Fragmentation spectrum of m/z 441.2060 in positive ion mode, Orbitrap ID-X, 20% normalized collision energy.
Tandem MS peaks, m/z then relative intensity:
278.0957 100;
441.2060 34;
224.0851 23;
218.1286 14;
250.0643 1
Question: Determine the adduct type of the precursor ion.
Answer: [M+H]+
Question: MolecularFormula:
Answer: C22H28N6O2S
Question: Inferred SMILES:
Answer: CCN(CC)c1nc2ccsc2c(=O)n1CCC(=O)N1CCN(c2ccccn2)CC1
